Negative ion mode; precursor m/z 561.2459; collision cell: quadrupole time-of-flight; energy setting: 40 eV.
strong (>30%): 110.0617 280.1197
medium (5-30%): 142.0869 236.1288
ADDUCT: [2M-H]-
FORMULA: C14H19NO5
RDBE: 6
SMILES: Cc1oc(CNC(=O)CCC2CCCO2)cc1C(=O)O
